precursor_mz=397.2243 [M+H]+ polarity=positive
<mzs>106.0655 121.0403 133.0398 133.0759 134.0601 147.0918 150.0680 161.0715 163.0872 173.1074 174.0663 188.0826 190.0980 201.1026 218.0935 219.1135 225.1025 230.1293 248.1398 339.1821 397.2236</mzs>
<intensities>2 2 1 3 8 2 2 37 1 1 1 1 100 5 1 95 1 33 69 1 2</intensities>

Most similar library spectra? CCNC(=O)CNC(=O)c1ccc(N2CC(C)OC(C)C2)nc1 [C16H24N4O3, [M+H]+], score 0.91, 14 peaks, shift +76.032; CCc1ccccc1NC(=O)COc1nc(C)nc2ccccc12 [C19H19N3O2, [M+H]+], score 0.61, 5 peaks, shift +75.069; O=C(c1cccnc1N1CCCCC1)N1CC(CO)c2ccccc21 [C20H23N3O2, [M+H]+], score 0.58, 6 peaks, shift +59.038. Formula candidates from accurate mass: C15H28N10OS (+0.5 ppm), C22H28N4O3 (+2.2 ppm), C19H30ClFN6 (-8.7 ppm); 63 CHNOPSFCl formulas within 10 ppm. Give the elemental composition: C22H28N4O3. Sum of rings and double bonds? 11. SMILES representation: CCc1ccccc1NC(=O)CNC(=O)c1ccc(N2CC(C)OC(C)C2)nc1. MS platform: Bruker timsTOF Pro 2. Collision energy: 40 eV. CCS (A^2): 216.4.
